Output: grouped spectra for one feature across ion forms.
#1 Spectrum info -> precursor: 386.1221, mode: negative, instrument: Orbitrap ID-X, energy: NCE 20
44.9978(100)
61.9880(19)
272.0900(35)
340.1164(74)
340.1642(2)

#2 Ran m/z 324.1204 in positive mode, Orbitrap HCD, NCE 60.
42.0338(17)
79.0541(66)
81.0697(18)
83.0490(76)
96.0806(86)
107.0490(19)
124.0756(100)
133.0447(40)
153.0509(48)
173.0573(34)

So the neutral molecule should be 341.1239 from 386.1221 as [M+HCOO]-; 341.1237 from 324.1204 as [M+H-H2O]+.
Question: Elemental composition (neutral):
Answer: C17H18F3NO3
Question: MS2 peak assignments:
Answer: from the [M+H-H2O]+ precursor, 153.0509 C9H7F2+, 124.0756 C7H10NO+, 96.0806 C6H10N+, 83.0490 C5H7O+, 79.0541 C6H7+
Question: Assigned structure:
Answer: CC(O)(CNC(=O)CCc1ccc(C(F)(F)F)cc1)c1ccco1
